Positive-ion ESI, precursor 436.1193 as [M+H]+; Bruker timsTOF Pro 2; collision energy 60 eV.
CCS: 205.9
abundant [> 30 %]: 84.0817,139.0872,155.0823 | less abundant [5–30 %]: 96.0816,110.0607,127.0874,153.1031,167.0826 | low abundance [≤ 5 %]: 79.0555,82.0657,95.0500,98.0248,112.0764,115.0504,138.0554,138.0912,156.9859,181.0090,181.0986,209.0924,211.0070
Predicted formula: C19H19ClFN5O4
What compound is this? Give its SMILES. O=C(CCN1C(=O)NC2(CCCC2)C1=O)NCc1noc(-c2ccc(Cl)cc2F)n1
